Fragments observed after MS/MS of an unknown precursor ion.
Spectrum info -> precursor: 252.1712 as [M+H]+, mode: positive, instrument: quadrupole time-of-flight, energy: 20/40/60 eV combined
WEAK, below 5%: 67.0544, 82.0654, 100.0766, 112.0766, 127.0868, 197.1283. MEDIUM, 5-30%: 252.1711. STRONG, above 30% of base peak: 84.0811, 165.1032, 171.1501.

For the [M+H]+ case the neutral comes to 252.1712 - 1.0073 = 251.1639 Da.
Considering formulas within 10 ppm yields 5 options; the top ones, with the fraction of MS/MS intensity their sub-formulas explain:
C13H21N3O2 +2.2 ppm, 100%
C10H22FN3O3 -2.4 ppm, 76%
C11H26NO3P -4.4 ppm, 60%
C8H22ClN7 +5.6 ppm, 96%
Flag: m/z 100.0766 has no C8H22ClN7-derived formula; C13H21N3O2 gives C5H10NO+.
C13H21N3O2 explains the most fragment signal, so it is taken as the formula (+2.2 ppm, 5 rings plus double bonds).
The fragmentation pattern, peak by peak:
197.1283 C10H17N2O2+, loss of C3H5N
171.1501 C9H19N2O+, loss of C4H3NO
165.1032 C9H13N2O+, loss of morpholine (C4H9NO)
84.0811 C5H10N+, loss of C8H12N2O2
82.0654 C5H8N+, loss of C8H14N2O2
Hit: 2-[(morpholin-4-yl)methyl]-N-(prop-2-yn-1-yl)pyrrolidine-1-carboxamide, C13H21N3O2, C#CCNC(=O)N1CCCC1CN1CCOCC1
